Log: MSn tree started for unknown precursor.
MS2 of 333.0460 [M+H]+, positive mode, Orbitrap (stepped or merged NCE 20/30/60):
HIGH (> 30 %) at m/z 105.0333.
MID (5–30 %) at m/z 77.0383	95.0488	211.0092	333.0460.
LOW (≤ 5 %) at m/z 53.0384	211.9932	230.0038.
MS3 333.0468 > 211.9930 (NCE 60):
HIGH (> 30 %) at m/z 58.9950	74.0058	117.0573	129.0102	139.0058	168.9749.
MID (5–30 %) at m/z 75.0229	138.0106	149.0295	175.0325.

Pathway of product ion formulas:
C16H14ClN2O2S+ -(C7H7NO)-> C9H7ClNOS+
Molecular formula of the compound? C16H13ClN2O2S. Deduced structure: O=C(c1ccccc1)N1CC(O)N(c2ccc(Cl)cc2)C1=S.
